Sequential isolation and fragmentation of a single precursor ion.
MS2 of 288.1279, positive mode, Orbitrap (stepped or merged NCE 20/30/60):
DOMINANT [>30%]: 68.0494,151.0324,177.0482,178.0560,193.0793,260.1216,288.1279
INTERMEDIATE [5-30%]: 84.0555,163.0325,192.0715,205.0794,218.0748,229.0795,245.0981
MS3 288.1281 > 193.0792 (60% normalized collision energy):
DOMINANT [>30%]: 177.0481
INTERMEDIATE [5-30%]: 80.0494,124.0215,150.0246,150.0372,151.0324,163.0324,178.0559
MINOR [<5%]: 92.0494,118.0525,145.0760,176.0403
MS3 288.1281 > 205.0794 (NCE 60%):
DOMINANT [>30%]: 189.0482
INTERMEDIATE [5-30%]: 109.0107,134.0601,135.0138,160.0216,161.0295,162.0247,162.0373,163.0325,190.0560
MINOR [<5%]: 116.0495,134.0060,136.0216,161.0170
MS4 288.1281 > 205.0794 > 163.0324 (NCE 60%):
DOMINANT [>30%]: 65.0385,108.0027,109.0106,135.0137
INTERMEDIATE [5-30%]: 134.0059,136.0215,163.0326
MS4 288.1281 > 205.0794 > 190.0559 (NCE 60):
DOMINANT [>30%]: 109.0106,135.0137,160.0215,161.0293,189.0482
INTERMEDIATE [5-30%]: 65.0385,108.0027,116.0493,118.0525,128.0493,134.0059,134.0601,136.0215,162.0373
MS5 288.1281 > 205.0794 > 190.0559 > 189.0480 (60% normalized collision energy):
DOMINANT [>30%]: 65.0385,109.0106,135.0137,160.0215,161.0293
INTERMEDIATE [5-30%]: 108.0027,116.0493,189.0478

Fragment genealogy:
C14H18N5S+ -(C4H5N3)-> C10H13N2S+
C14H18N5S+ -(C3H5N3)-> C11H13N2S+ -(C3H6)-> C8H7N2S+
C14H18N5S+ -(C3H5N3)-> C11H13N2S+ -(CH3)-> C10H10N2S+ -(H)-> C10H9N2S+
Adduct	[M+H]+
Formula	C14H17N5S
Smiles	CC(C)c1nc2ccc(NCc3cnnn3C)cc2s1
